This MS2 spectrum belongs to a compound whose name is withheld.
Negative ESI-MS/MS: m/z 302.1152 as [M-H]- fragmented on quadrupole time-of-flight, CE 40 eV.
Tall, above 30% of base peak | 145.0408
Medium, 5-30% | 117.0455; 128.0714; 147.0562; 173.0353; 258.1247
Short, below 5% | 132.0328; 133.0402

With [M-H]- as the ion type, we get M = 302.1152 + 1.0073 = 303.1225.
Within 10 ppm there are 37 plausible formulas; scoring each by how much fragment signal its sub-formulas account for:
C15H17N3O4 +1.9 ppm, 100%
C11H24F2NO2PS -2.9 ppm, 100%
C13H22NO5P -3.6 ppm, 100%
C11H21F3NO3P +4.5 ppm, 100%
C14H20F2NO2P +8.3 ppm, 100%
Equal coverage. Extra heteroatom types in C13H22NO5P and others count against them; C15H17N3O4 stands (+1.9 ppm, RDBE 9).
Fragments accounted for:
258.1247 C14H16N3O2-, loss of carbon dioxide (CO2)
173.0353 C9H5N2O2-, loss of C6H11NO2
147.0562 C8H7N2O-, loss of C7H9NO3
145.0408 C8H5N2O-, loss of C7H11NO3
133.0402 C7H5N2O-, loss of C8H11NO3
132.0328 C7H4N2O-, loss of C8H12NO3
128.0714 C6H10NO2-, loss of C9H6N2O2
117.0455 C7H5N2-, loss of C8H11NO4
Each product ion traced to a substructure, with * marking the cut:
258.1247 *C1CCCN(C(=O)Cn2c(=O)[nH]c3ccccc32)C1
173.0353 *C(=O)Cn1c(=O)[nH]c2ccccc21
147.0562 *Cn1c(=O)[nH]c2ccccc21
145.0408 *Cn1c(=O)[nH]c2ccccc21
Structure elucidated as O=C(O)C1CCCN(C(=O)Cn2c(=O)[nH]c3ccccc32)C1; its formula is C15H17N3O4.
